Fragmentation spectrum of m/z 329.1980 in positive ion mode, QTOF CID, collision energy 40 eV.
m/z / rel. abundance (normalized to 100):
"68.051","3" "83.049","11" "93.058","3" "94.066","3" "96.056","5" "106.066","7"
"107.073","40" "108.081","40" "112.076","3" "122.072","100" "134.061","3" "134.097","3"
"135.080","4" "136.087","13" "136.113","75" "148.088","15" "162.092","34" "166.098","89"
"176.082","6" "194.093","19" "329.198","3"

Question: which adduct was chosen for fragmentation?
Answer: [M+H]+
Question: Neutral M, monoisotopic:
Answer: 328.1899
Question: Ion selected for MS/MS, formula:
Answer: C18H25N4O2+
Question: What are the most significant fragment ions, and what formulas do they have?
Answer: 166.098 C8H12N3O+; 136.113 C9H14N+; 122.072 C6H8N3+; 108.081 C7H10N+; 107.073 C7H9N+
Question: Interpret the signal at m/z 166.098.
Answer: C8H12N3O+
Question: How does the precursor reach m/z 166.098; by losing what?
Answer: C10H13NO
Question: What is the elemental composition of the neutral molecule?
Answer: C18H24N4O2
Question: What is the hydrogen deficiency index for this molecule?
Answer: 9
Question: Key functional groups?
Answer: amide; benzene ring
Question: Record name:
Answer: N-ethyl-N-(2-methylphenyl)-2-[5-(oxan-4-yl)-4H-1,2,4-triazol-3-yl]acetamide
Question: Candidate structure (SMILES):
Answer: CCN(C(=O)Cc1nnc(C2CCOCC2)[nH]1)c1ccccc1C
